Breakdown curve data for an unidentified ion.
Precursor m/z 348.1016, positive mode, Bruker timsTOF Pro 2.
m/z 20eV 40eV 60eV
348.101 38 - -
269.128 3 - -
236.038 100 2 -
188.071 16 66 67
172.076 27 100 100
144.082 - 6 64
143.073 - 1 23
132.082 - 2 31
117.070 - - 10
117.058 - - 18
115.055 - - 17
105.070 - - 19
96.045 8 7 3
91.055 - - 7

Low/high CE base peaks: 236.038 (C11H10NO3S+) / 172.076 (C11H10NO+).
{"adduct": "[M+H]+", "fragments": "236.038 C11H10NO3S+, 172.076 C11H10NO+, 144.082 C10H10N+, 143.073 C10H9N+, 132.082 C9H10N+, 117.058 C8H7N+, 115.055 C9H7+", "formula": "C16H17N3O4S", "smiles": "Cc1cnc(CNS(=O)(=O)c2cc3c4c(c2)CC(=O)N4CCC3)o1"}
